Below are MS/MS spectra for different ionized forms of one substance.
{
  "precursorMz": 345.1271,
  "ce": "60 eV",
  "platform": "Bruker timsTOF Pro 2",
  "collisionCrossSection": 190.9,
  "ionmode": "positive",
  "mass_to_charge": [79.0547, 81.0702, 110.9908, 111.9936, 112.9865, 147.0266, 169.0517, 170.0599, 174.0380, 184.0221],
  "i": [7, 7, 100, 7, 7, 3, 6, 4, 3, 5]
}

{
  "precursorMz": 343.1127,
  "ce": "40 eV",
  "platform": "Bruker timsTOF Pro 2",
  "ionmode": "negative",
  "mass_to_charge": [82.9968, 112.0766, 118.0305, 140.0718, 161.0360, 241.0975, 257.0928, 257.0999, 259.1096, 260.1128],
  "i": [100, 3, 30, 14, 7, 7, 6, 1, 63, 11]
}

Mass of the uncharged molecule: 344.1198 from 345.1271 as [M+H]+; 344.1200 from 343.1127 as [M-H]-.
{"formula": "C18H20N2O3S", "fragments": "from the [M-H]- precursor, 259.1096 C14H15N2O3-; 161.0360 C8H5N2O2-; 140.0718 C7H10NO2-; 118.0305 C7H4NO-; 82.9968 C4H3S-", "name": "N-{3-[(4-hydroxycyclohexyl)carbamoyl]phenyl}thiophene-2-carboxamide", "smiles": "O=C(NC1CCC(O)CC1)c1cccc(NC(=O)c2cccs2)c1"}
